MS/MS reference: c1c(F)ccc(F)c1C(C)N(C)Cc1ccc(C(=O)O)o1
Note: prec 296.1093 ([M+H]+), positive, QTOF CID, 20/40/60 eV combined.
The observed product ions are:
{"mz_values": [75.024,79.019,97.029,101.040,121.046,125.024,141.052,156.066,296.111], "intensity_values": [0.051,0.110,0.097,0.327,0.248,1.000,0.650,0.203,0.027], "ann": ["","","","","","C6H5O3+","C8H7F2+","C7H10NO3+","C15H16F2NO3+"]}
